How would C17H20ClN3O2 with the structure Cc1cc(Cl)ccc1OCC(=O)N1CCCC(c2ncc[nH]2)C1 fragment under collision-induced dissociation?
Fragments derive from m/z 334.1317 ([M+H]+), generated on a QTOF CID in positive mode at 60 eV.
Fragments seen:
ABUNDANT (over 30%): 95.061 [C5H7N2+], 150.103 [C8H12N3+], 121.076 [C7H9N2+] | LESS ABUNDANT (5 to 30%): 122.074, 125.016 [C7H6Cl+], 106.053 [C6H6N2+], 82.053 [C4H6N2+], 109.076 [C6H9N2+], 119.061 [C7H7N2+], 133.076 [C8H9N2+], 81.045 [C4H5N2+], 135.092 [C8H11N2+]
CCS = 173.8
